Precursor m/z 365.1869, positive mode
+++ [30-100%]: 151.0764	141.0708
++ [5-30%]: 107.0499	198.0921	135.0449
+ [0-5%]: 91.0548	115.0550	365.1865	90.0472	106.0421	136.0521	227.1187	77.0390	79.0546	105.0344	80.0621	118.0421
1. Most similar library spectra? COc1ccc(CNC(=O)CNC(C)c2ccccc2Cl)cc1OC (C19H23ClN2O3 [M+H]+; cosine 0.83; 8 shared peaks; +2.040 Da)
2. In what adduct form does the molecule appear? [M+H]+
3. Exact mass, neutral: 364.1787
4. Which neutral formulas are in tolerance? C22H24N2O3 (+2.6 ppm), C9H27Cl2FN10 (+4.1 ppm), C17H30FO5P (-5.1 ppm), C19H25F5O (-8.1 ppm), C12H25ClF4N6 (+8.5 ppm); 59 CHNOPSFCl formulas within 10 ppm
5. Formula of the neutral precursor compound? C22H24N2O3
6. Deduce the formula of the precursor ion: C22H25N2O3+
7. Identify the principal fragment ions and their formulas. 151.0764 C9H11O2+; 141.0708 C11H9+; 107.0499 C7H7O+
8. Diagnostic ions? 107.0499 = hydroxybenzyl; 91.0548 = benzyl/tropylium
9. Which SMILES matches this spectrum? COc1ccc(CNC(=O)N(C)Cc2ccc3ccccc3c2)cc1OC
10. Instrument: Bruker timsTOF Pro 2
11. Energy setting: stepped 20/40/60 eV
12. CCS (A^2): 189.5
